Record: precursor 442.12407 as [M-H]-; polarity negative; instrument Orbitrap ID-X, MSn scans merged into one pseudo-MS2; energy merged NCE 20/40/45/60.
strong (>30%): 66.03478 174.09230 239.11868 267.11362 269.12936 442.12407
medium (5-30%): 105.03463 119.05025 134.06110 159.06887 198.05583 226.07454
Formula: C22H22FN3O4S
Smiles: COc1ccc(CN(C(=O)c2cc(S(=O)(=O)Nc3ccccc3F)c[nH]2)C2CC2)cc1
